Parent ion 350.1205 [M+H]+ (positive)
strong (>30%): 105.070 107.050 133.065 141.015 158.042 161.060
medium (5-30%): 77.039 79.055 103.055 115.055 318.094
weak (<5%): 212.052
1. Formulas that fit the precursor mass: C13H20F5NO2S (-0.8 ppm), C18H17F2NO4 (+1.9 ppm), C14H16FN7OS (+3.2 ppm), C10H25Cl2N5O2S (+7.5 ppm), C16H16F5NO2 (+8.9 ppm); 83 CHNOPSFCl formulas within 10 ppm
2. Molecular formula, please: C18H17F2NO4
3. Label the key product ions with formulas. 158.042 C7H6F2NO+; 141.015 C7H3F2O+; 133.065 C9H9O+; 107.050 C7H7O+; 105.070 C8H9+
4. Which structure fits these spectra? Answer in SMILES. COC(=O)C(CNC(=O)c1c(F)cccc1F)Cc1ccc(O)cc1
5. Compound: methyl 3-[(2,6-difluorophenyl)formamido]-2-[(4-hydroxyphenyl)methyl]propanoate
6. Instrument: Bruker timsTOF Pro 2
7. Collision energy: stepped 20/40/60 eV
8. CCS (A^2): 171.1
